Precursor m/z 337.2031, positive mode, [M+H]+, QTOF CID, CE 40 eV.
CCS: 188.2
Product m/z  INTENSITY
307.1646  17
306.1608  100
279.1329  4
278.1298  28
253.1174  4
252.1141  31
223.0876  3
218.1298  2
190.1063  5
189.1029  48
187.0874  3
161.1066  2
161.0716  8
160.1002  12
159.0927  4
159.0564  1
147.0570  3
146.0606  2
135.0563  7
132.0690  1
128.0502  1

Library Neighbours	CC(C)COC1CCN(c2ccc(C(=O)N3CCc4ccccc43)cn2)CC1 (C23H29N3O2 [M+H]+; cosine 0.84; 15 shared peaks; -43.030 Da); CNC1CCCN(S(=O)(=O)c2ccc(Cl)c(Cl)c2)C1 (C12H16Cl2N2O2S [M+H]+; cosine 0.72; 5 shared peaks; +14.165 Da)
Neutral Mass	336.1950
Candidate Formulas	C20H24N4O (+2.4 ppm), C12H28N6O3S (+4.4 ppm), C14H29ClN4O3 (+8.9 ppm); 25 CHNOPSFCl formulas within 10 ppm
Formula	C20H24N4O
Smiles	CNC1CCCN(c2ccc(C(=O)N3CCc4ccccc43)cn2)C1
Name	1-[5-(2,3-dihydro-1H-indole-1-carbonyl)pyridin-2-yl]-N-methylpiperidin-3-amine
